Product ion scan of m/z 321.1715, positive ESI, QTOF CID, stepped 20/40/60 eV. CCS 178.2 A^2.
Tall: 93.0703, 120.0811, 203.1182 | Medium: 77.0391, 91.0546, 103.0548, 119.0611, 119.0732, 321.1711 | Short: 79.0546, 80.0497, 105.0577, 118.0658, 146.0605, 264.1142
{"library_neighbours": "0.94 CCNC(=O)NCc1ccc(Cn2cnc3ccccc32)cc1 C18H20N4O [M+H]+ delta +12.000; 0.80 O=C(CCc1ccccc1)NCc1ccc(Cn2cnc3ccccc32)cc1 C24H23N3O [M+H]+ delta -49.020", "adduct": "[M+H]+", "formula": "C19H20N4O", "fragments": "203.1182 C12H15N2O+; 120.0811 C8H10N+; 93.0703 C7H9+", "smiles": "C=CCNC(=O)NCc1ccc(Cn2cnc3ccccc32)cc1"}
